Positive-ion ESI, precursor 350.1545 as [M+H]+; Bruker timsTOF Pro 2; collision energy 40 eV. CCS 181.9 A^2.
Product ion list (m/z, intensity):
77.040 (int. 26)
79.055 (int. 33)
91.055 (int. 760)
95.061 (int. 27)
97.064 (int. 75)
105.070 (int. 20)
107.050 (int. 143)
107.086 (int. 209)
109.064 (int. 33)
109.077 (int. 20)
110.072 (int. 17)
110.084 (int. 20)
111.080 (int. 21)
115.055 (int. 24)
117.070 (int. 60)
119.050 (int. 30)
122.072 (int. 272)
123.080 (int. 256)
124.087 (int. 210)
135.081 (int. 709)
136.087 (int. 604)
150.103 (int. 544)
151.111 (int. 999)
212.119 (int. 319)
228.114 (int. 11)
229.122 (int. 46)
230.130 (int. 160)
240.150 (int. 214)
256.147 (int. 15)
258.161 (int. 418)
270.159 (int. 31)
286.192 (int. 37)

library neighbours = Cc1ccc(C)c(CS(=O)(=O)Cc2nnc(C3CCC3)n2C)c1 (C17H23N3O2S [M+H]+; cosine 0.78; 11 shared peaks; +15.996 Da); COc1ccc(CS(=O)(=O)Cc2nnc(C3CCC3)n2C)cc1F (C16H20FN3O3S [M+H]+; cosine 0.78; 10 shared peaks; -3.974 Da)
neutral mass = 349.1460
formula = C17H23N3O3S
precursor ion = C17H24N3O3S+
fragments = 136.087 C7H10N3+, 135.081 C9H11O+, 91.055 C7H7+
diagnostic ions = 91.055 = benzyl/tropylium
rdbe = 8
groups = sulfone; benzene ring
smiles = CCOc1ccccc1CS(=O)(=O)Cc1nnc(C2CCC2)n1C
